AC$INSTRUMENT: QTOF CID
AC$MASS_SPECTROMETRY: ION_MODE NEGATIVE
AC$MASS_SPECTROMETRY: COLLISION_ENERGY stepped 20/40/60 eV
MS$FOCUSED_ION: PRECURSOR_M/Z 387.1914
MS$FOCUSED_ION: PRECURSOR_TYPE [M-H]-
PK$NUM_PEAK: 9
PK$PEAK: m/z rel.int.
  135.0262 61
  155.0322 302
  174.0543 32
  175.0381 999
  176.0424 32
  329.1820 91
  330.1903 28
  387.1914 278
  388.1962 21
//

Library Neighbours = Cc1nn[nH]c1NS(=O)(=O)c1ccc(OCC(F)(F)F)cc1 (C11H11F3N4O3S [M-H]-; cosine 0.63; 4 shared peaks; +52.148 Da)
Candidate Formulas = C11H26F2N8O5 (-1.9 ppm), C19H27F3N2O3 (+3.3 ppm), C14H25F5N6O (-6.0 ppm), C12H33N6O4PS (-9.0 ppm), C13H33ClN6O3S (-9.4 ppm); 80 CHNOPSFCl formulas within 10 ppm
Formula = C19H27F3N2O3
Smiles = Cc1cc(C(F)(F)F)ccc1OCC(=O)NCC1CN(CC(C)C)CCO1
